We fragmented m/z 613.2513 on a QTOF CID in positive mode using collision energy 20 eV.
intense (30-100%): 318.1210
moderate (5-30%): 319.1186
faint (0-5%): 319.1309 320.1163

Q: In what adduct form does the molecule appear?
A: [2M+Na]+
Q: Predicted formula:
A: C17H17N3O2
